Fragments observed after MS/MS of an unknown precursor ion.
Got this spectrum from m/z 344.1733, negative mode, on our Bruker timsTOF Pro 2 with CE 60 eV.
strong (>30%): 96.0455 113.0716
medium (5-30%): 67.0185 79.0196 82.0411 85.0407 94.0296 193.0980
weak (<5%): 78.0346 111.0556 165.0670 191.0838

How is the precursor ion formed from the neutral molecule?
[M-H]-
What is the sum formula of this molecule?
C17H23N5O3
Which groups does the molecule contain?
amide, urea, pyrrolidine, furan, pyrazole
Propose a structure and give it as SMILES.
CCCn1nccc1NC(=O)N1CCCC1C(=O)NCc1ccco1
State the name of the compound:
N2-[(furan-2-yl)methyl]-N1-(1-propyl-1H-pyrazol-5-yl)pyrrolidine-1,2-dicarboxamide
